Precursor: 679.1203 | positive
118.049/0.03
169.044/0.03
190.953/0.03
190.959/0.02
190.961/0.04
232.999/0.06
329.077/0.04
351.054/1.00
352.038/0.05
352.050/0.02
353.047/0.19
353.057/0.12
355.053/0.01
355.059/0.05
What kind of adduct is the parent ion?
[2M+Na]+
Molecular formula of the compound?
C14H17ClN2O3S
Which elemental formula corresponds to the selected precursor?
C28H34Cl2N4NaO6S2+
Compound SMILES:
CCCOc1cc(S(=O)(=O)n2nc(C)cc2C)ccc1Cl
Q: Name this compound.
1-(4-chloro-3-propoxybenzenesulfonyl)-3,5-dimethyl-1H-pyrazole
MS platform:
Bruker timsTOF Pro 2
Energy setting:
60 eV
CCS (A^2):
253.5
